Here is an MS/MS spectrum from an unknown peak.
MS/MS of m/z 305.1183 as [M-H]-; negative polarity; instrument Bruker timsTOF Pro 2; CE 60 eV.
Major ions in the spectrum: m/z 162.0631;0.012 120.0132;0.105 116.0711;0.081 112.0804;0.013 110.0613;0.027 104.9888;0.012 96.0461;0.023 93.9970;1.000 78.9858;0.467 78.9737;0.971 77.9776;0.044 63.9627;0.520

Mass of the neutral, [M-H]- basis: 305.1183 + 1.0073 = 306.1256 Da
A 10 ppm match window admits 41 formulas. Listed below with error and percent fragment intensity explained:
C11H20FN4O3P -0.4 ppm, 84%
C12H22N2O5S +2.1 ppm, 100%
C10H19FN6O2S -6.0 ppm, 100%
C11H23N4O2PS -7.7 ppm, 100%
Equal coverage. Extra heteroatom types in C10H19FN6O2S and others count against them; C12H22N2O5S stands (+2.1 ppm, RDBE 3).
Fragment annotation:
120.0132 C3H6NO2S-, loss of C9H15NO3
93.9970 CH4NO2S-, loss of C11H17NO3
78.9858 CH3O2S-, loss of C11H18N2O3
78.9737 HNO2S-, loss of C12H20NO3
63.9627 O2S-, loss of C12H21N2O3
Q: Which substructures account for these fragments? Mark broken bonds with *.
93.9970 *N(*)S(C)(=O)=O
78.9858 *S(C)(=O)=O
Hence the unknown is CC(C)N(CC(=O)O)C(=O)C1CCN(S(C)(=O)=O)CC1, corresponding to C12H22N2O5S.
